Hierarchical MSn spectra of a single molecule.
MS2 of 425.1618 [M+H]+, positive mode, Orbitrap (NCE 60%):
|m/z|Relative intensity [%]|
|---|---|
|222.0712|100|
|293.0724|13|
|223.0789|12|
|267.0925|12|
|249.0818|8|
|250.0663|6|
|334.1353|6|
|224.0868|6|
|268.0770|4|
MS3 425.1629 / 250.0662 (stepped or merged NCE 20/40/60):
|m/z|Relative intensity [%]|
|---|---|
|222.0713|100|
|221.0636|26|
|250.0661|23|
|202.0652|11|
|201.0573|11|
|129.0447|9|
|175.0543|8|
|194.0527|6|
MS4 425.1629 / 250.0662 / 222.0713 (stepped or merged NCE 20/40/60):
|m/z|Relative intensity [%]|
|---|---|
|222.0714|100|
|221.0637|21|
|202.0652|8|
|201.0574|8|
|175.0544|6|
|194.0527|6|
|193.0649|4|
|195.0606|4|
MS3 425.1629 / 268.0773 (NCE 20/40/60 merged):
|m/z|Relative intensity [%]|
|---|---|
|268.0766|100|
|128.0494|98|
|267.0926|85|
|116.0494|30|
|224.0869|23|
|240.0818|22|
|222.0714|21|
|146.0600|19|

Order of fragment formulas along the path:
C22H22FN4O4+, minus C6H13N3O3 gives C16H9FNO+, minus CO gives C15H9FN+
formula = C22H21FN4O4
smiles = N(CCCC(NC(=O)c1cc(-c2ccc(F)cc2)nc2ccccc12)C(=O)O)C(N)=O
name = EiM08-22274
